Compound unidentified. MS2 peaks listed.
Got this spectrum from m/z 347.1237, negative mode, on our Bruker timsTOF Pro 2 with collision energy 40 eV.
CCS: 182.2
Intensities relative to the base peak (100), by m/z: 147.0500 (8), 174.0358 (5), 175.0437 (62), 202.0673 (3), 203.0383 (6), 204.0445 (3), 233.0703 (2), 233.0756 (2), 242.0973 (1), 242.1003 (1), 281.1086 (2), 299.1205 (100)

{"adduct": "[M-H]-", "neutral_mass": "348.1308", "formula": "C18H21FN2O2S", "rdbe": "9", "groups": "amide; thioether; benzene ring; pyridine; aryl fluoride", "smiles": "CSC1CCCC1N(C)C(=O)c1c[nH]c2c(C)cc(F)cc2c1=O"}
